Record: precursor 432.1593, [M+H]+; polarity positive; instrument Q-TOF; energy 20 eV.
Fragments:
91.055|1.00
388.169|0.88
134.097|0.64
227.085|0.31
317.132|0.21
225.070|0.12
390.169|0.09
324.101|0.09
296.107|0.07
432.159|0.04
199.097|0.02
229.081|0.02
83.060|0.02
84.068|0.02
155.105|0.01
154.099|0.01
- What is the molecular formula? C21H25N3O5S
- Best-matching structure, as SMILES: CC(NC(=O)OCc1ccccc1)C(=O)N1CCN(S(=O)(=O)c2ccccc2)CC1
- Compound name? benzyl N-{1-[4-(benzenesulfonyl)piperazin-1-yl]-1-oxopropan-2-yl}carbamate
